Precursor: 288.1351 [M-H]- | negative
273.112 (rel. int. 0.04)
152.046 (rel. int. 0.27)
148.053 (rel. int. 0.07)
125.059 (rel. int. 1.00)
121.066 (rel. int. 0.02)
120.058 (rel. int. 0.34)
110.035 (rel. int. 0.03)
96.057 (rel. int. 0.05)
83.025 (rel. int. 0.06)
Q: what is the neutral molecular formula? C15H19N3O3
Structural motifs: amide; phenol; methoxy; benzene ring; pyrazole
Annotation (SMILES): CCc1ccc(C(=O)Nc2c(C)nn(C)c2OC)c(O)c1
Instrument: Bruker timsTOF Pro 2
Collision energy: 40 eV
Collision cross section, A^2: 184.8
